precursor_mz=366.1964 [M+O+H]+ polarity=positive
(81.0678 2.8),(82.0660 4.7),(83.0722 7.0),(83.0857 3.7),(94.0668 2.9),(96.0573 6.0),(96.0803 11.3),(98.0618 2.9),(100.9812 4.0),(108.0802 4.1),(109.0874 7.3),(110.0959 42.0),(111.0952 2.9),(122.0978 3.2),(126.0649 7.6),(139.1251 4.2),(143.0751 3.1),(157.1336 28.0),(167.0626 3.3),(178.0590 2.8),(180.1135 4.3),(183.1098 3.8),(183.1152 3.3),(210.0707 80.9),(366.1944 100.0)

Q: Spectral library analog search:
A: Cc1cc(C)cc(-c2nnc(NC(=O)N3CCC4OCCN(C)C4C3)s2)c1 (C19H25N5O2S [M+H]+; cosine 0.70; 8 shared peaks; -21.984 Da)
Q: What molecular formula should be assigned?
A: C17H27N5OS
Q: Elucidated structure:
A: CN1C2CCC1CN(C(=O)Nc1nnc(CC3CCCC3)s1)CC2
Q: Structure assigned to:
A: N-[5-(cyclopentylmethyl)-1,3,4-thiadiazol-2-yl]-9-methyl-3,9-diazabicyclo[4.2.1]nonane-3-carboxamide
Q: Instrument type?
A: Bruker timsTOF Pro 2
Q: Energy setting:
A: stepped 20/40/60 eV
Q: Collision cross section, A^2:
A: 196.8
